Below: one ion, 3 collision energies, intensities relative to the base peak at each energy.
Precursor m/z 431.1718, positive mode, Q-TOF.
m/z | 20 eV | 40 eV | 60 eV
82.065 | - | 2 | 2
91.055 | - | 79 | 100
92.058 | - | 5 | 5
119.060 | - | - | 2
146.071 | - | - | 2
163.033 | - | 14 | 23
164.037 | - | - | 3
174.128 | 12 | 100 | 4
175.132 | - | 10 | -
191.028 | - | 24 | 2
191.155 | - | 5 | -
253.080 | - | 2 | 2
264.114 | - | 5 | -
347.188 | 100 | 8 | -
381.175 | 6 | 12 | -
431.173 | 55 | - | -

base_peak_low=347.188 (C21H23N4O+); base_peak_high=91.055 (C7H7+)
adduct: [M+H]+
fragments: 381.175 C21H25N4OS+; 347.188 C21H23N4O+; 191.028 C9H7N2OS+; 174.128 C12H16N+; 163.033 C8H7N2S+; 91.055 C7H7+
formula: C22H24F2N4OS
smiles: c1cccc(CN2CCC(NC(=O)Cn3c(SC(F)F)nc4ccccc43)CC2)c1
